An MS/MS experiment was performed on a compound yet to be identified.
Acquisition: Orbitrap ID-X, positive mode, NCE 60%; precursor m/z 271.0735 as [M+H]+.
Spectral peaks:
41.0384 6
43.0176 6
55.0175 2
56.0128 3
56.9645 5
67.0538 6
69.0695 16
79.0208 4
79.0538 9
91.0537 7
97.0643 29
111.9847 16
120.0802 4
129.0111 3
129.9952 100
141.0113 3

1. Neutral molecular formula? C11H14N2O4S
2. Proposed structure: O=C(NCC1(C(=O)O)CCOCC1)c1cscn1
